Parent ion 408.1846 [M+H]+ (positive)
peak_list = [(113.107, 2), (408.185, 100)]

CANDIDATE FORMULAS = C21H27ClFN3O2 (-0.6 ppm), C16H30ClF4N3S (-2.9 ppm), C15H32Cl2FN3O4 (+4.7 ppm); 52 CHNOPSFCl formulas within 5 ppm
FORMULA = C21H27ClFN3O2
SMILES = CN1CCN(CC#CCOC2CCN(C(=O)c3c(F)cccc3Cl)CC2)CC1
NAME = 1-(4-{[1-(2-chloro-6-fluorobenzoyl)piperidin-4-yl]oxy}but-2-yn-1-yl)-4-methylpiperazine
INSTRUMENT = Orbitrap ID-X
COLLISION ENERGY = NCE 20
